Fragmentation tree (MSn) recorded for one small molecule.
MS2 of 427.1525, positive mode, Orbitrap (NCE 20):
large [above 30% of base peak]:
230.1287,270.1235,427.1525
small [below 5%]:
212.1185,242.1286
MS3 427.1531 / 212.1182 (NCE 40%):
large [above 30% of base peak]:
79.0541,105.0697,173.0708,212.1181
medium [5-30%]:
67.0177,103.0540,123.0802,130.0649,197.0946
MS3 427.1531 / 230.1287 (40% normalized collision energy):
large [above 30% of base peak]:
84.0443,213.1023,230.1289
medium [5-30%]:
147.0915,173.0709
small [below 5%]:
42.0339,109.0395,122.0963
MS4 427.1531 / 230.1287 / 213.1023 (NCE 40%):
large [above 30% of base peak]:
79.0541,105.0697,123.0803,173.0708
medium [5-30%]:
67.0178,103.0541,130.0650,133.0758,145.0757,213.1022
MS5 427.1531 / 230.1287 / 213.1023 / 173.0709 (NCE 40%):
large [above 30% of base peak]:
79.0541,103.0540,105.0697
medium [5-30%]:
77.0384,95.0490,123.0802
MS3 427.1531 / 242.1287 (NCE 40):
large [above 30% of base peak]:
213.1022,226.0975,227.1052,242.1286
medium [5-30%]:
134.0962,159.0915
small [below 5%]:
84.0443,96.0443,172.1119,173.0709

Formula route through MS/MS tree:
C22H24ClN4O3+, minus C9H10ClNO3 gives C13H14N3+
C22H24ClN4O3+, minus C9H8ClNO2 gives C13H16N3O+, minus H3N gives C13H13N2O+, minus C3H4 gives C10H9N2O+
C22H24ClN4O3+, minus C8H8ClNO2 gives C14H16N3O+
So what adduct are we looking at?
[M+H]+
Which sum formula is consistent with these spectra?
C22H23ClN4O3
Report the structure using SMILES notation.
C(C(=O)Nc1ccc(OC)c(Cl)c1)n1c(Nc2cc(C)cc(C)c2)nc(C)cc1=O
